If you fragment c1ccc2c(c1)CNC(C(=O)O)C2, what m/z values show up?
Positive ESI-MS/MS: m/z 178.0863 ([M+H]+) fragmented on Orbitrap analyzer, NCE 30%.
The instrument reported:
- <mz>132.080</mz><i>100</i>
- <mz>130.065</mz><i>9</i>
- <mz>107.000</mz><i>5</i>
- <mz>178.086</mz><i>5</i>
